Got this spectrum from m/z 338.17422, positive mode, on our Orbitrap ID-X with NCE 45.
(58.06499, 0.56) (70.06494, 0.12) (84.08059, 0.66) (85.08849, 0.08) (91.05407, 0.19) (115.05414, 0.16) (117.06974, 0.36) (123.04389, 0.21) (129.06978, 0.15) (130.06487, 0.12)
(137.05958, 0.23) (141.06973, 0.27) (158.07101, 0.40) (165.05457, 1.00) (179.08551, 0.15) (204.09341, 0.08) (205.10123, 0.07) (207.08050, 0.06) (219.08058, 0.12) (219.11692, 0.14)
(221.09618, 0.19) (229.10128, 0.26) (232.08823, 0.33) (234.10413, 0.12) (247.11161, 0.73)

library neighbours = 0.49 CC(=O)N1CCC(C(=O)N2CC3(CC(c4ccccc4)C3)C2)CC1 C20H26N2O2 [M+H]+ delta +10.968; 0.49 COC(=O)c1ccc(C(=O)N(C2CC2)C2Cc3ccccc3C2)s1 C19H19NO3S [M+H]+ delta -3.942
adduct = [M+H]+
candidate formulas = C13H27N3O5S (-0.6 ppm), C21H23NO3 (-2.5 ppm), C11H24ClF4N5 (+3.9 ppm), C14H28NO6P (+4.5 ppm); 21 CHNOPSFCl formulas within 5 ppm
formula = C21H23NO3
class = Benzoxepines / Dibenzoxepines
groups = carboxylic acid; tertiary amine; benzene ring
smiles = O1Cc2ccccc2C(=CCCN(C)C)c2cc(CC(=O)O)ccc21
name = Olopatadine
